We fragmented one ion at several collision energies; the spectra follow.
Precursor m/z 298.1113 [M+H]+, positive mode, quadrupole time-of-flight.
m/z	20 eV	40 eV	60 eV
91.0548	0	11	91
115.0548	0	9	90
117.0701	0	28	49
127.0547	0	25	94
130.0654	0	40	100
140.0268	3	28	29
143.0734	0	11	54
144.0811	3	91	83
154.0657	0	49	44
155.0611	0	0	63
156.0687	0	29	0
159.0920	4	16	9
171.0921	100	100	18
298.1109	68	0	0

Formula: C17H16ClN3
Smiles: Cc1cccc(-c2[nH]ncc2CNc2ccc(Cl)cc2)c1
